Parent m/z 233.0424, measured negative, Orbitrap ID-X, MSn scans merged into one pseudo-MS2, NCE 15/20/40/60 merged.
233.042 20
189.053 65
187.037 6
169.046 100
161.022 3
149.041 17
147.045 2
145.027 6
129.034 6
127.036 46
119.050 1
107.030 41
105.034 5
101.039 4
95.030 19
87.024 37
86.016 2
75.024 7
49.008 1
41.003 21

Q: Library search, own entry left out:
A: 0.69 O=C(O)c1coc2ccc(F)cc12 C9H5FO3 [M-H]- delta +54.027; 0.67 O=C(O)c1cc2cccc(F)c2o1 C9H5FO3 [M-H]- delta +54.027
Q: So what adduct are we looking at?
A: [M-H]-
Q: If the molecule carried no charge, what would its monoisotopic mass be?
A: 234.0504
Q: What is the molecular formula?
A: C10H9F3O3
Q: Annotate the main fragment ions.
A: 189.053 C9H8F3O-, 169.046 C9H7F2O-, 127.036 C7H5F2-, 107.030 C7H4F-, 41.003 C2HO-
Q: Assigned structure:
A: CC(O)(C(=O)O)c1cccc(C(F)(F)F)c1
Q: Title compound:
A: 2-hydroxy-2-[3-(trifluoromethyl)phenyl]propanoic acid
